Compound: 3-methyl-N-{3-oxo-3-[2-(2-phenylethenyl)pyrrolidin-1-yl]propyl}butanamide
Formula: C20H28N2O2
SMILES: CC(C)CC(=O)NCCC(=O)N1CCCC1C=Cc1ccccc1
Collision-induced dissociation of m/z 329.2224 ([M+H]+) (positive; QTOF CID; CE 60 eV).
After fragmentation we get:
70.066 21 C4H8N+
72.046 31 C3H6NO+
77.039 41 C6H5+
79.054 39 C6H7+
85.065 66 C5H9O+
91.055 999 C7H7+
102.092 31 C5H12NO+
115.055 586 C9H7+
127.055 49 C10H7+
128.063 217 C10H8+
129.071 461 C10H9+
141.071 31 C11H9+
142.079 101 C11H10+
157.103 25 C12H13+
CCS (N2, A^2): 189.6
